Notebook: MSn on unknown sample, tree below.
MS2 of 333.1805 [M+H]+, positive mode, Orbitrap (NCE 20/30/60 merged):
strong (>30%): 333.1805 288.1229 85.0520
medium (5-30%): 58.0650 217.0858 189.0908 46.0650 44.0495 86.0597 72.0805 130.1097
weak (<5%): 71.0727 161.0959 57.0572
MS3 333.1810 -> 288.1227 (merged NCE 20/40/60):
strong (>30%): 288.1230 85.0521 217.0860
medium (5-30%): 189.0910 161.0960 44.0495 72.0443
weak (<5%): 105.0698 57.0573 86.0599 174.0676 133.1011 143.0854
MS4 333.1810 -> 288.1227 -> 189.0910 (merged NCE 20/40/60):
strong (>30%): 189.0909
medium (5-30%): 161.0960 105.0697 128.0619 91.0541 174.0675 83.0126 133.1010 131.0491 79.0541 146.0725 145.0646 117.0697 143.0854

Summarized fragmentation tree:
C18H25N2O4+ -(C2H7N)-> C16H18NO4+ -(C4H5NO2)-> C12H13O2+
formula: C18H24N2O4
smiles: Cc1c(C)c2ccc(OCC(=O)NCCN(C)C)c(C)c2oc1=O
